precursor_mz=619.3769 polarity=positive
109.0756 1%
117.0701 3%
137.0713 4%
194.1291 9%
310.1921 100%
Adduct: [2M+H]+
Formula: C19H23N3O
Fragments: 310.1921 C19H24N3O+; 194.1291 C10H16N3O+; 137.0713 C7H9N2O+
Groups: amide; benzene ring; pyrazole
Smiles: O=C(Cc1c(C)n[nH]c1C)N(C1CC1)C1CCc2ccccc21
Instrument: Bruker timsTOF Pro 2
Collision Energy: 40 eV
Ccs: 251.3
